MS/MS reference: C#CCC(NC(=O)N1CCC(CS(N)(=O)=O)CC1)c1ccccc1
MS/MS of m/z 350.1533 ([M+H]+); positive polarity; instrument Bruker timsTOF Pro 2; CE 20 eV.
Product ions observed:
350.1539 100 C17H24N3O3S+
310.1229 7 C14H20N3O3S+
222.0916 15 C15H12NO+
205.0649 41
179.0855 70
162.0590 3 C6H12NO2S+
129.0704 5 C10H9+
124.0761 2 C7H10NO+
98.0969 2 C6H12N+
